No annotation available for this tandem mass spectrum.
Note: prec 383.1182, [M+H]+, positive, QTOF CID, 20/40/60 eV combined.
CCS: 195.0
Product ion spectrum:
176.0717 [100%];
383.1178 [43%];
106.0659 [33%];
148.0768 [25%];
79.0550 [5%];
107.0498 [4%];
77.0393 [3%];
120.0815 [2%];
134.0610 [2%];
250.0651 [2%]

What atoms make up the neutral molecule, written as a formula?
C19H18N4O3S
Structure, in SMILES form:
O(C)c1ccc(-c2nsc(NC(=O)c3cc(NC(C)=O)ccc3C)n2)cc1
